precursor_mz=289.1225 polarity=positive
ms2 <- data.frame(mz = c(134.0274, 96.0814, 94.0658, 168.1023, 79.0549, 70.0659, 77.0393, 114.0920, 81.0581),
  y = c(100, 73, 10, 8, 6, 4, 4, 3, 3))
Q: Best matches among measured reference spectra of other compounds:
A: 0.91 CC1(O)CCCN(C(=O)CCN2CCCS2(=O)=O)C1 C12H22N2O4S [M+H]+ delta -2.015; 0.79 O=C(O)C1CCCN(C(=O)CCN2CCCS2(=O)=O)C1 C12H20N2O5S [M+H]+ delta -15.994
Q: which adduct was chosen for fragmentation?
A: [M+H]+
Q: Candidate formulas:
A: C13H16N6S (-1.7 ppm), C12H20N2O4S (+2.9 ppm), C10H22F2N2OS2 (+3.7 ppm), C11H23F2O2PS (+9.6 ppm); 37 CHNOPSFCl formulas within 10 ppm
Q: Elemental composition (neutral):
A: C12H20N2O4S
Q: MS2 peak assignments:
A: 168.1023 C9H14NO2+; 134.0274 C4H8NO2S+; 114.0920 C6H12NO+; 96.0814 C6H10N+; 94.0658 C6H8N+; 79.0549 C6H7+; 77.0393 C6H5+; 70.0659 C4H8N+
Q: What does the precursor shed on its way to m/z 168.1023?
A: C3H7NO2S
Q: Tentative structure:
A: O=C(CCN1CCCS1(=O)=O)N1CC(O)C2(CC2)C1
Q: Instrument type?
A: Bruker timsTOF Pro 2
Q: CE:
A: 40 eV
Q: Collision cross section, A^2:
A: 164.1
